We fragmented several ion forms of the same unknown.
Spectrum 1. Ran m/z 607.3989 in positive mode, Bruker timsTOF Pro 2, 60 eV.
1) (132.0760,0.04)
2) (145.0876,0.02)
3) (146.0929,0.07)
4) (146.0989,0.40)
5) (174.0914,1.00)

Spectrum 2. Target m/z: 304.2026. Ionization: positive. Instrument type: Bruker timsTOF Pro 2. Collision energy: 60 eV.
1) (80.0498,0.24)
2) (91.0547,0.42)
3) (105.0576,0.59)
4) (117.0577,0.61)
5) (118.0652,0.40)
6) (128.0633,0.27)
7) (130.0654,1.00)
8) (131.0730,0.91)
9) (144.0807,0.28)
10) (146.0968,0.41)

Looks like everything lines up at 303.1958 from 607.3989 as [2M+H]+; 303.1953 from 304.2026 as [M+H]+ neutral.
Formula: C17H25N3O2
Fragments: from the [2M+H]+ precursor, 174.0914 C11H12NO+
Smiles: CN(C)C1CN(C(=O)c2cc(C3CC3)[nH]c2C2CC2)CC1O
